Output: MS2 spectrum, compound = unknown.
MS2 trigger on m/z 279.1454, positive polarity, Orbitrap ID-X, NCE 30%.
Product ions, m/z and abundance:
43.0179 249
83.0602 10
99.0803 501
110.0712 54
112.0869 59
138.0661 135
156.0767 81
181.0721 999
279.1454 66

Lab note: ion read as [M+H]+, so M = 279.1454 - 1.0073 = 278.1381 Da.
The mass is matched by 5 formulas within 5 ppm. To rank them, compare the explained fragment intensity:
C13H18N4O3 +0.8 ppm, 100%
C8H19ClN8O +3.9 ppm, 90%
C13H26O2S2 +2.5 ppm, 84%
Looks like C13H18N4O3 is the answer: fragments fit, +0.8 ppm, RDBE 7.
Here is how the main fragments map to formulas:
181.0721 C7H9N4O2+, loss of C6H10O
99.0803 C6H11O+, loss of C7H8N4O2
43.0179 C2H3O+, loss of C11H16N4O2
Chemical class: Imidazopyrimidines / Purines and purine derivatives
Record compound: pentoxifylline [C13H18N4O3] CC(=O)CCCCn1c(=O)c2c(ncn2C)n(C)c1=O
